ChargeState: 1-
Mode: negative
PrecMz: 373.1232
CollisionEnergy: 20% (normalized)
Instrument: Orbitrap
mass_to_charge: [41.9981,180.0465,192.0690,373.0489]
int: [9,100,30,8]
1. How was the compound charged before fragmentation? [M-H]-
2. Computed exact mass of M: 374.1303
3. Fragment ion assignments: 192.0690 C8H7FN5-; 180.0465 C9H7FNO2-; 41.9981 CNO-
4. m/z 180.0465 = C9H7FNO2-
5. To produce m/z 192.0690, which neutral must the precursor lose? C9H8FNO2
6. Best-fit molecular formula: C17H16F2N6O2
7. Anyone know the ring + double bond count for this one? 12
8. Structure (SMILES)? Cc1nnnn1-c1cc(NC(=O)NCC(O)c2ccc(F)cc2)ccc1F
